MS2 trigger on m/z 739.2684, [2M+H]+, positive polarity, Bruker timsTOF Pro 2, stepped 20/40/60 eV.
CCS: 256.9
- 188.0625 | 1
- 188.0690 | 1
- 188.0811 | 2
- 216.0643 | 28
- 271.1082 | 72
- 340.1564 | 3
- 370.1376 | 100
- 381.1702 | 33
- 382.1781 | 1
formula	C17H18F3N3O3
precursor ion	C34H37F6N6O6+
fragments	370.1376 C17H19F3N3O3+; 271.1082 C15H15N2O3+
groups	amide, benzene ring, trifluoromethyl
smiles	Cc1noc(C)c1C(=O)N(C)Cc1ccc(C(=O)NCC(F)(F)F)cc1
